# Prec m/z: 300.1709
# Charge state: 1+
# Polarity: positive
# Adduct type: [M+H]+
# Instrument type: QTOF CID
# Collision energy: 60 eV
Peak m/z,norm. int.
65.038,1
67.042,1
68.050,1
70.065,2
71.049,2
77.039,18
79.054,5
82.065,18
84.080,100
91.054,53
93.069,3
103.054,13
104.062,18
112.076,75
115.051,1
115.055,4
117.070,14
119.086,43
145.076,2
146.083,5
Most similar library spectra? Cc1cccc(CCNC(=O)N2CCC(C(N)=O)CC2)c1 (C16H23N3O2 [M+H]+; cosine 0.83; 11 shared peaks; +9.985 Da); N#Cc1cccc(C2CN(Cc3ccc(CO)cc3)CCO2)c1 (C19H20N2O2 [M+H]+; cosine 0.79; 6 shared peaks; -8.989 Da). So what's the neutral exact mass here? 299.1634. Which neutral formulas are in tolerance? C17H21N3O2 (+0.8 ppm), C10H21N9S (-1.5 ppm), C11H23F2N3O4 (-6.8 ppm); 23 CHNOPSFCl formulas within 10 ppm. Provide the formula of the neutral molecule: C17H21N3O2. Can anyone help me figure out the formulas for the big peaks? 119.086 C9H11+; 112.076 C6H10NO+; 91.054 C7H7+; 84.080 C5H10N+; 77.039 C6H5+. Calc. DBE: 9. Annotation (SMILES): Cc1cc(C)cc(Cc2noc(C3CCCC(=O)N3C)n2)c1. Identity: 6-{3-[(3,5-dimethylphenyl)methyl]-1,2,4-oxadiazol-5-yl}-1-methylpiperidin-2-one.
